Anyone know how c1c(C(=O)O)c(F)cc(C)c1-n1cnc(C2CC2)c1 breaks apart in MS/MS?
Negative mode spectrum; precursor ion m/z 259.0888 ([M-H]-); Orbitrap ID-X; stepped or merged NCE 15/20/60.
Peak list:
215.0989:100.0;107.0608:44.5;195.0918:34.0
